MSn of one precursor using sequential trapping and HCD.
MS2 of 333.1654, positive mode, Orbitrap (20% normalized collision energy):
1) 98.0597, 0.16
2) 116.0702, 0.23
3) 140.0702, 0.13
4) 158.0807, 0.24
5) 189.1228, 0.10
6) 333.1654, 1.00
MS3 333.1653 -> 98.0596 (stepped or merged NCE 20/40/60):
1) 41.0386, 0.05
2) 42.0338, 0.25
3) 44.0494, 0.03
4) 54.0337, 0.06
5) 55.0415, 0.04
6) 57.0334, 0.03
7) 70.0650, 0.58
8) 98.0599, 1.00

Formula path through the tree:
C14H25N2O7+ -(C9H17NO6)-> C5H8NO+
1. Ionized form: [M+H]+
2. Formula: C14H24N2O7
3. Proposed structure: O1C2C(NC)C(O)C(NC)C(O)C2OC2OC(C)CC(=O)C12O
4. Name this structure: Spectinomycin
5. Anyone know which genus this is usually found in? Streptomyces
